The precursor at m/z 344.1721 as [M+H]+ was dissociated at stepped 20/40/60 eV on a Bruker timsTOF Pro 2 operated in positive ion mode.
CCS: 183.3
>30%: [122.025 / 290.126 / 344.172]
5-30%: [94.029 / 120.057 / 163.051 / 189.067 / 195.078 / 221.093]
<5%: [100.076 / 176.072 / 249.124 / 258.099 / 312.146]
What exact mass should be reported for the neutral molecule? 343.1644. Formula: C17H21N5O3. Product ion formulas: 290.126 C13H16N5O3+; 221.093 C11H13N2O3+; 195.078 C9H11N2O3+; 189.067 C10H9N2O2+; 163.051 C8H7N2O2+; 122.025 C6H4NO2+; 120.057 C6H6N3+; 94.029 C5H4NO+. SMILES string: COC1CC(c2ncn[nH]2)N(C(=O)c2ccnc(OC3CCC3)c2)C1.
